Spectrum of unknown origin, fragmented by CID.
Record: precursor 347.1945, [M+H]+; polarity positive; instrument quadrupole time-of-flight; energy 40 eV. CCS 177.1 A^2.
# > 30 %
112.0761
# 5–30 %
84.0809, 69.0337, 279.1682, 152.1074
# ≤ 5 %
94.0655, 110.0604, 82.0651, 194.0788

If [M+H]+ is correct, the neutral compound is 347.1945 - 1.0073 = 346.1872 Da.
39 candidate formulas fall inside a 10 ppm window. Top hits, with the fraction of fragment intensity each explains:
C17H25F3N2O2 +1.2 ppm, 100%
C15H22N8O2 +1.9 ppm, 100%
C14H26N4O6 +5.7 ppm, 100%
Both C17H25F3N2O2 and C15H22N8O2 account for the product ions equally. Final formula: C17H25F3N2O2 (+1.2 ppm, RDBE 5).
MS2 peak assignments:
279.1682 C13H22F3N2O+, loss of C4H4O
152.1074 C9H14NO+, loss of C8H12F3NO
112.0761 C6H10NO+, loss of C11H16F3NO
84.0809 C5H10N+, loss of C12H16F3NO2; tetrahydropyridinium (piperidine type)
69.0337 C4H5O+, loss of C13H21F3N2O
Our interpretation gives N-(cyclobutylmethyl)-1-cyclopropanecarbonyl-N-(2,2,2-trifluoroethyl)piperidine-4-carboxamide (C17H25F3N2O2): O=C(C1CC1)N1CCC(C(=O)N(CC2CCC2)CC(F)(F)F)CC1
